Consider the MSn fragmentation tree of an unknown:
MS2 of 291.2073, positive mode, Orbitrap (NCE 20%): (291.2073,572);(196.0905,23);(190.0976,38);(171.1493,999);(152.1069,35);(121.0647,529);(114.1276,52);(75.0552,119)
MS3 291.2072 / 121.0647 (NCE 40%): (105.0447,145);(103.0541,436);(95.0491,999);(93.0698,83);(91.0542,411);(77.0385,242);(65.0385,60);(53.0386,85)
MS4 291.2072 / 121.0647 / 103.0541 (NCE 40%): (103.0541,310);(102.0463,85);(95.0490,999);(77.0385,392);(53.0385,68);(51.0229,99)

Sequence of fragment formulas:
C17H27N2O2+, minus C9H18N2O gives C8H9O+, minus H2O gives C8H7+
Determine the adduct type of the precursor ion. [M+H]+
Assigned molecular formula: C17H26N2O2
2D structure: CC(c1cccc(O)c1)N(C)C(=O)NC1CCCCCC1
